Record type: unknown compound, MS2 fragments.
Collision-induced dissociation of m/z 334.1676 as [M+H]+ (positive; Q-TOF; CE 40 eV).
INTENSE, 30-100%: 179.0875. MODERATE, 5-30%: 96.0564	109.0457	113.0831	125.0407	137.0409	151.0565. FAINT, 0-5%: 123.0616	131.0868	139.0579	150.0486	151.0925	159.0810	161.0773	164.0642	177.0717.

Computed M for [M+H]+: 334.1676 - 1.0073 = 333.1603
Taking C16H20FN5O2 from the 34 candidates at 10 ppm (+0.7 ppm error, RDBE 9).
Working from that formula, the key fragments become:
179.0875 C11H12FO+, loss of C5H9N5O
151.0565 C9H8FO+, loss of C7H13N5O
137.0409 C8H6FO+, loss of C8H15N5O
125.0407 C7H6FO+, loss of C9H15N5O
113.0831 C4H9N4+, loss of C12H12FNO2
Substructure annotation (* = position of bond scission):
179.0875 *C1CC(C)(C)Oc2cc(F)ccc21
151.0565 *c1ccc(F)cc1OC(*)(C)C
113.0831 *NCc1ncn(C)n1
Structure: Cn1cnc(CNC(=O)NC2CC(C)(C)Oc3cc(F)ccc32)n1 (C16H20FN5O2).
